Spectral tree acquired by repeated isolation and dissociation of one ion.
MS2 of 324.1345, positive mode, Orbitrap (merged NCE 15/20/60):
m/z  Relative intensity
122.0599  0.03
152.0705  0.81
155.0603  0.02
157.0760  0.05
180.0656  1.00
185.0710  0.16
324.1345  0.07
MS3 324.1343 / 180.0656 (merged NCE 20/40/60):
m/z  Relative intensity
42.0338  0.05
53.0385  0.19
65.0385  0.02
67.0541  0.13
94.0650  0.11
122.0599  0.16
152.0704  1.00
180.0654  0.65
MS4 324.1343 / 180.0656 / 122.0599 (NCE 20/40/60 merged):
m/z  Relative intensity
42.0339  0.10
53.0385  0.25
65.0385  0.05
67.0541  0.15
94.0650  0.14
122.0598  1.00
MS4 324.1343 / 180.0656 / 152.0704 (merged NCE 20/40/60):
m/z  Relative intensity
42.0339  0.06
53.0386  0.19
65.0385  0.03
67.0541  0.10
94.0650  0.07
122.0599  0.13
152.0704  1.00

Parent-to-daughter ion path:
C18H18N3O3+, minus C9H8N2 gives C9H10NO3+, minus C2H2O2 gives C7H8NO+
C18H18N3O3+, minus C9H8N2 gives C9H10NO3+, minus CO gives C8H10NO2+
1. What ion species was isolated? [M+H]+
2. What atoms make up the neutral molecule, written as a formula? C18H17N3O3
3. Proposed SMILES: Cc1cc(=O)c(OCC(=O)Nc2cccc3cccnc23)cn1C
